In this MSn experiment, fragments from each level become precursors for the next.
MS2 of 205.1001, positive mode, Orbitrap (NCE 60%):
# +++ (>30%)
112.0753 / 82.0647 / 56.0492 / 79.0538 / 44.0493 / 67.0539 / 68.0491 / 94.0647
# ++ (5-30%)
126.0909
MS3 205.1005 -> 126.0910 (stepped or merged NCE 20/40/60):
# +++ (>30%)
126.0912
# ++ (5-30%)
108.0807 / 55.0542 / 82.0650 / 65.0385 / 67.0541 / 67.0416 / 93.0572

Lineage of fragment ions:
C8H17N2O2S+ -(CH5NOS)-> C7H12NO+
{"adduct": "[M+H]+", "formula": "C8H16N2O2S", "smiles": "N=S1(=O)CCC2(CC1)CNCCO2"}
